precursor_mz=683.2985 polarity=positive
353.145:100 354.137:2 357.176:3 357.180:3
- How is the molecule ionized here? [2M+Na]+
- Identify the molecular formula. C16H21F3N2O2
- Which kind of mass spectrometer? Bruker timsTOF Pro 2
- Which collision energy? 20/40/60 eV combined
- CCS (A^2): 248.6
